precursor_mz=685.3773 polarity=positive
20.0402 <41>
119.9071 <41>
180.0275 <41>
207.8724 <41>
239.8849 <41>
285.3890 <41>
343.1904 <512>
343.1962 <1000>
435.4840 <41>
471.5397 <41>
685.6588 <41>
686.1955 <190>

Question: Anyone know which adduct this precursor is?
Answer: [2M+H]+
Question: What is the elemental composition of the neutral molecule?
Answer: C19H23FN4O
Question: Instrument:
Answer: Bruker timsTOF Pro 2
Question: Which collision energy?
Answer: 20 eV
Question: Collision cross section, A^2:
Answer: 240.2
